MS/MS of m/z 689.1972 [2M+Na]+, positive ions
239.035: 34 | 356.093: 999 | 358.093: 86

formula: C17H19NO4S
precursor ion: C34H38N2NaO8S2+
smiles: COc1cc(S(=O)(=O)N2CCc3ccccc32)c(OC)cc1C
instrument: Bruker timsTOF Pro 2
collision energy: 20/40/60 eV combined
ccs: 253.2
